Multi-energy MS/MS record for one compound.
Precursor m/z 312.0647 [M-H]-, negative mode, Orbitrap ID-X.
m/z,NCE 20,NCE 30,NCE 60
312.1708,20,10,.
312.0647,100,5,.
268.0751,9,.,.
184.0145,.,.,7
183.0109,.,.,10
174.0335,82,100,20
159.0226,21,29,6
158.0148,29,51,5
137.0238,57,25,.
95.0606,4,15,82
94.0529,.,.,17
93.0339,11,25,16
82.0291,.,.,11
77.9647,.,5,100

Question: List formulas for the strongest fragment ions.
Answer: 174.0335 C5H8N3O2S-, 159.0226 C5H7N2O2S-, 158.0148 C5H6N2O2S-, 137.0238 C7H5O3-, 93.0339 C6H5O-
Question: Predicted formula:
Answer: C12H15N3O5S
Question: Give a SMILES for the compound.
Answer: Cc1n[nH]c(C)c1S(=O)(=O)NCc1cc(C(=O)O)c(C)o1
